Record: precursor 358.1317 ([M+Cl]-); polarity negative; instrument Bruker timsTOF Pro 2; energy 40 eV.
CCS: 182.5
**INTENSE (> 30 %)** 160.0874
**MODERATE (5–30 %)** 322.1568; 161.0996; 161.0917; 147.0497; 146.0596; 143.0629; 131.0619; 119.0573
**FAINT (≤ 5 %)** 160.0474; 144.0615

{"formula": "C19H21N3O2", "smiles": "COc1ccccc1CCC(=O)NC(C)c1nc2ccccc2[nH]1", "name": "N-[(1S)-1-(1H-1,3-benzodiazol-2-yl)ethyl]-3-(2-methoxyphenyl)propanamide"}
